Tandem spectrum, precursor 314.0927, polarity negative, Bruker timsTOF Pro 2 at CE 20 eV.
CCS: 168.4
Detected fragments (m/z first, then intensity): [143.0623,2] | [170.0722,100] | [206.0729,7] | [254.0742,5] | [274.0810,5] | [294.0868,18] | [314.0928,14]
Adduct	[M-H]-
Formula	C14H13F4N3O
Smiles	Cc1cc(NC(=O)CCC(F)(F)F)n(-c2ccccc2F)n1
Name	4,4,4-trifluoro-N-[1-(2-fluorophenyl)-3-methyl-1H-pyrazol-5-yl]butanamide
